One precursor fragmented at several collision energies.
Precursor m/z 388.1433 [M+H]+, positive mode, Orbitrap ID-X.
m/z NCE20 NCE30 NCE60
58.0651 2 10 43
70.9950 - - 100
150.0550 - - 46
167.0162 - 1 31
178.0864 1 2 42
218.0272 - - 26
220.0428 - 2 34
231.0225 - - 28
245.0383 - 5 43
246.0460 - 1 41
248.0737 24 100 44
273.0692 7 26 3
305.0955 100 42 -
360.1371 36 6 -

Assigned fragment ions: 220.0428 C11H10NO2S+; 218.0272 C11H8NO2S+; 58.0651 C3H8N+. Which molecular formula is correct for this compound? C18H21N5O3S. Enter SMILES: CCNC(=O)Cn1cc(-c2csc(-c3ccc(OCC)c(OC)c3)n2)nn1.
